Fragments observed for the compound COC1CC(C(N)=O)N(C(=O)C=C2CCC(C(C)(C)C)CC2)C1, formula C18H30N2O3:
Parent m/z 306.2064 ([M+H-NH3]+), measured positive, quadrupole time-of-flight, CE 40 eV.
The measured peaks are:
m/z|height
68.0498|7
79.0538|4
81.0698|34
93.0699|5
95.0857|50
100.0763|7
109.0644|5
109.1013|14
133.1012|4
135.1168|10
151.1485|11
179.1434|100
Ion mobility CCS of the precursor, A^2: 178.3
